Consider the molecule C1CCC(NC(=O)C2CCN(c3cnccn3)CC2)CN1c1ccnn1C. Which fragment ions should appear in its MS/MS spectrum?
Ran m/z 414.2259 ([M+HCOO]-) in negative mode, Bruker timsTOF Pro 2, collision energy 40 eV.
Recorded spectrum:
m/z (Th): 94.0411, 162.1035, 188.0797, 205.1103, 261.1721, 273.1709, 368.2198
norm. int.: 100, 40, 2, 2, 11, 94, 92
CCS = 208.6
